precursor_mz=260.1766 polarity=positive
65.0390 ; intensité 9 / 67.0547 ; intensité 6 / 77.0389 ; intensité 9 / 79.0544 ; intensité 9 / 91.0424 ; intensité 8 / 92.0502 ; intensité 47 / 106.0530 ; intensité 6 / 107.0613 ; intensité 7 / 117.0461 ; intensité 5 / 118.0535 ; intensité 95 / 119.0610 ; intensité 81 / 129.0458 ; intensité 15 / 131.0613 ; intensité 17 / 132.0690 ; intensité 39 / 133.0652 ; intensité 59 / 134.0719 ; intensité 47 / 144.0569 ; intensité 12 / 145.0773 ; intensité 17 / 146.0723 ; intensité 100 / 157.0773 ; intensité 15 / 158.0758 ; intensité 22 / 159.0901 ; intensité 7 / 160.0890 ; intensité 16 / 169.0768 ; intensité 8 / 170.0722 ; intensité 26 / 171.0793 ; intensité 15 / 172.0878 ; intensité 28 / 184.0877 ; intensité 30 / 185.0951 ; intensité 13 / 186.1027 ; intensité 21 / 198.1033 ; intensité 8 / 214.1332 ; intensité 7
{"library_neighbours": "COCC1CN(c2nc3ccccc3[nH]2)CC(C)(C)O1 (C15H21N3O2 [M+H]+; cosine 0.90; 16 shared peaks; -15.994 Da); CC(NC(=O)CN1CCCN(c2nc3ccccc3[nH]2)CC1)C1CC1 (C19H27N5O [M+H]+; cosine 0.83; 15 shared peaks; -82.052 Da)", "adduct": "[M+H]+", "candidate_formulas": "C12H22FN3O2 (-1.1 ppm), C15H21N3O (+3.3 ppm), C14H26ClNO (-3.7 ppm), C8H18FN9 (+9.3 ppm); 7 CHNOPSFCl formulas within 10 ppm", "formula": "C15H21N3O", "precursor_ion": "C15H22N3O+", "fragments": "146.0723 C8H8N3+; 134.0719 C7H8N3+; 119.0610 C7H7N2+; 118.0535 C7H6N2+; 92.0502 C6H6N+", "groups": "alcohol; benzene ring; piperidine; imidazole", "smiles": "C1(CC)(CO)CCCN(c2nc3ccccc3[nH]2)C1", "instrument": "Bruker timsTOF Pro 2", "collision_energy": "60 eV", "ccs": "159.4"}
